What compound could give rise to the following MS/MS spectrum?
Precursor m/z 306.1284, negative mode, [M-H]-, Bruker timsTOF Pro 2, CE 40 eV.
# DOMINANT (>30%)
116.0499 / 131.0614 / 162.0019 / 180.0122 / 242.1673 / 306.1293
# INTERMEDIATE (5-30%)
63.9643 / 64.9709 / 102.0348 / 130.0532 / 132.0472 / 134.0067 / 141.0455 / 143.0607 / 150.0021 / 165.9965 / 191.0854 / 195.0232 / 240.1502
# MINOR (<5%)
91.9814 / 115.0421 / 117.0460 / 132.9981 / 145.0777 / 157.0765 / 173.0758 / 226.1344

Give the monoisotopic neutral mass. 307.1354. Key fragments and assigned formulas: 180.0122 C8H6NO2S-, 162.0019 C8H4NOS-, 116.0499 C8H6N-. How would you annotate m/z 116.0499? C8H6N-. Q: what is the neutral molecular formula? C15H21N3O2S. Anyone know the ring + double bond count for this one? 7. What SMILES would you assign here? Cc1ccc(C#N)cc1S(=O)(=O)NCCC1CCCNC1. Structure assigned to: 5-cyano-2-methyl-N-[2-(piperidin-3-yl)ethyl]benzene-1-sulfonamide.
